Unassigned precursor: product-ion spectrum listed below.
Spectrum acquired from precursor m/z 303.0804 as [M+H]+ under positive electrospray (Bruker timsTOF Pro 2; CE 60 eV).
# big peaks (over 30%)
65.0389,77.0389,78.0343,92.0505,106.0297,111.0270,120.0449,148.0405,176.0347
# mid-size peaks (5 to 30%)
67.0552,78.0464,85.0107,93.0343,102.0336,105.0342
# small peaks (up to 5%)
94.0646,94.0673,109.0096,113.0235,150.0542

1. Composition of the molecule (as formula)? C15H14N2O3S
2. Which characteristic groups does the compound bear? amide, lactam, benzene ring, thiophene
3. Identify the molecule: 3-oxo-N-[2-(thiophen-3-yl)ethyl]-3,4-dihydro-2H-1,4-benzoxazine-7-carboxamide
4. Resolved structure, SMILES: O=C1COc2cc(C(=O)NCCc3ccsc3)ccc2N1
